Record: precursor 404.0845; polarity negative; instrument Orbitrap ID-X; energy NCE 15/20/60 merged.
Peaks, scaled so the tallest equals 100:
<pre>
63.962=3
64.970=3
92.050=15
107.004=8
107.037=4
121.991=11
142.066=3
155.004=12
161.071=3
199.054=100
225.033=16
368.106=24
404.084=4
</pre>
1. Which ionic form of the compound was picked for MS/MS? [M+Cl]-
2. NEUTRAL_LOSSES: ClH (hydrogen chloride) to 368.106
3. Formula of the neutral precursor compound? C19H19N3O3S
4. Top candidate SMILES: c1(S(=O)(=O)NCC)ccc(NC(=O)Nc2cccc3ccccc23)cc1
